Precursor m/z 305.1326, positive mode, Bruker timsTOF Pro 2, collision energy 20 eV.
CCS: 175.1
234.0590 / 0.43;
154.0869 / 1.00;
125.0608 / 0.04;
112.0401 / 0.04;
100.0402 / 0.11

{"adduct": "[M+H]+", "formula": "C16H20N2O2S", "fragments": "234.0590 C12H12NO2S+, 154.0869 C8H12NO2+, 125.0608 C7H9O2+, 112.0401 C5H6NO2+, 100.0402 C4H6NO2+", "smiles": "O=C(CCC(=O)N1CCSc2ccccc21)NCC1CC1"}
